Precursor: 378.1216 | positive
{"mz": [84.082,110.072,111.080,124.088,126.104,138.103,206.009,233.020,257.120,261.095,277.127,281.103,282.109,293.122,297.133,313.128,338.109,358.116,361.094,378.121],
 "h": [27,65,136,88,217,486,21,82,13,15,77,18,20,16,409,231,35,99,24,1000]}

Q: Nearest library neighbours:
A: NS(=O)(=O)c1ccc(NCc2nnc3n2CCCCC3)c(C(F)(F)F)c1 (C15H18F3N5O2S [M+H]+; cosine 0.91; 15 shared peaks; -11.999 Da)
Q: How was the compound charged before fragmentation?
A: [M+H]+
Q: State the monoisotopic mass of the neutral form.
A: 377.1133
Q: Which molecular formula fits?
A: C14H18F3N5O2S
Q: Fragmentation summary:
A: 358.116 C14H18F2N5O2S+, 297.133 C14H16F3N4+, 126.104 C6H12N3+
Q: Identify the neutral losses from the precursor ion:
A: FH (hydrogen fluoride) to 358.116
Q: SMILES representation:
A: CC(C)c1nnc(CNc2ccc(S(N)(=O)=O)cc2C(F)(F)F)n1C
Q: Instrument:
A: Bruker timsTOF Pro 2
Q: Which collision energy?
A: stepped 20/40/60 eV
Q: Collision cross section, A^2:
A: 186.5
